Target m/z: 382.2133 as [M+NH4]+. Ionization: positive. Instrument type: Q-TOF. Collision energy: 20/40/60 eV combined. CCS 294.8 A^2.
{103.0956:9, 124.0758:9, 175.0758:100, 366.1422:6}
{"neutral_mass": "364.1787", "candidate_formulas": "C22H24N2O3 (+2.1 ppm), C16H25N6O2P (+5.0 ppm), C16H29ClN2O5 (+8.2 ppm); 59 CHNOPSFCl formulas within 10 ppm", "formula": "C22H24N2O3", "rdbe": "12", "groups": "amide; benzene ring", "smiles": "CC(=O)N1CCCN(C(=O)c2ccc(OCC3CC3)cc2)c2ccccc21"}
